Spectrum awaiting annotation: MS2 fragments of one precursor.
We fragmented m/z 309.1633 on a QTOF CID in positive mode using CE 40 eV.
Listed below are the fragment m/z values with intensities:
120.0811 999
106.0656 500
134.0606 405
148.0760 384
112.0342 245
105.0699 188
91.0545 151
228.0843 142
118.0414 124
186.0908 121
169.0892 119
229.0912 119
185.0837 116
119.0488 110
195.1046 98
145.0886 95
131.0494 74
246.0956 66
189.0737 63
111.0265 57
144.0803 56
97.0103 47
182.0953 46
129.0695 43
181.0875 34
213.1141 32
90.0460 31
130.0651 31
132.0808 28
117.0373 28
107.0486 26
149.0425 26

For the [M+H]+ case the neutral comes to 309.1633 - 1.0073 = 308.1560 Da.
Against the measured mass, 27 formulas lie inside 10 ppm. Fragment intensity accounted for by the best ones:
C14H18F2N6 -0.3 ppm, 76%
C16H24N2O2S +0.6 ppm, 93%
C16H21FN2O3 +7.8 ppm, 80%
C12H20N8S +9.3 ppm, 90%
The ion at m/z 229.0912 discriminates the candidates: C16H24N2O2S gives C14H15NS+, while C12H20N8S offers no subformula.
C16H24N2O2S was retained as the molecular formula: +0.6 ppm, RDBE 6, best fragment agreement.
Interpretation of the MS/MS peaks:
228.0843 C14H14NS+, loss of C2H11NO2
148.0760 C9H10NO+, loss of C7H15NOS
134.0606 C8H8NO+, loss of C8H17NOS
120.0811 C8H10N+, loss of C8H15NO2S
118.0414 C8H6O+, loss of C8H19N2OS
112.0342 C6H8S+, loss of C10H17N2O2
106.0656 C7H8N+, loss of C9H17NO2S
105.0699 C8H9+, loss of C8H16N2O2S
91.0545 C7H7+, loss of C9H18N2O2S; benzyl/tropylium
Which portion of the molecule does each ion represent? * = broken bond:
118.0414 *Cc1ccc(C(*)=O)cc1
112.0342 *CC1(*)CCSCC1
91.0545 *Cc1ccc(*)cc1
So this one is 4-[(dimethylamino)methyl]-N-[(4-hydroxythian-4-yl)methyl]benzamide, C16H24N2O2S, with SMILES CN(C)Cc1ccc(C(=O)NCC2(O)CCSCC2)cc1.
